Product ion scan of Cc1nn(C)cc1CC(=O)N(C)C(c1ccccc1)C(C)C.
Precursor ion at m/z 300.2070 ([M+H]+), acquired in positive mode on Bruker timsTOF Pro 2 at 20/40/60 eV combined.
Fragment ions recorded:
91.055:999[C7H7+] 300.208:892[C18H26N3O+] 109.076:340[C6H9N2+] 133.102:177[C10H13+] 168.113:146[C8H14N3O+] 137.071:126[C7H9N2O+] 105.070:92[C8H9+] 68.049:75 69.057:36 120.081:26[C8H10N+] 95.061:21[C5H7N2+]
